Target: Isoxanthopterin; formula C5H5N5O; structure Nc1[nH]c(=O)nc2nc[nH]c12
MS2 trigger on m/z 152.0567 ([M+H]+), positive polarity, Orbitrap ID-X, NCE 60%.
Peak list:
43.0289 : 0.12; 55.0289 : 0.13; 80.0239 : 0.38; 81.0079 : 0.12; 107.0348 : 0.56; 108.0189 : 0.19; 109.0504 : 0.16; 135.0298 : 1.00
